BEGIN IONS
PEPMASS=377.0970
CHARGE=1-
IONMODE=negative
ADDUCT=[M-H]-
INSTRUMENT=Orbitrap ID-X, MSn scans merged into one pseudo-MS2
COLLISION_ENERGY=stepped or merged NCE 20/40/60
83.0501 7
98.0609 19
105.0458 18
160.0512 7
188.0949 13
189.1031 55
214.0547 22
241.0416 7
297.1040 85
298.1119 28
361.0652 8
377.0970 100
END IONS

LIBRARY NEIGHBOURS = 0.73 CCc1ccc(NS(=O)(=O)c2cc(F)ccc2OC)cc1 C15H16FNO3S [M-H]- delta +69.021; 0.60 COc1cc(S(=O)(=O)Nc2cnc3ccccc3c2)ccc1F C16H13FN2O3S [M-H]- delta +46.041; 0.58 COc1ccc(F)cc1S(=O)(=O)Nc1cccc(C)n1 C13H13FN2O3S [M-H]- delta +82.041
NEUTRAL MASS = 378.1050
CANDIDATE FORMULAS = C13H20ClFN6O2S (+0.5 ppm), C18H19FN2O4S (-1.8 ppm), C11H24FN2O7PS (+4.5 ppm), C15H21Cl2FN4O2 (+4.5 ppm); 76 CHNOPSFCl formulas within 5 ppm
FORMULA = C18H19FN2O4S
SMILES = COc1ccc(F)cc1S(=O)(=O)Nc1ccc(N2CCCCC2=O)cc1
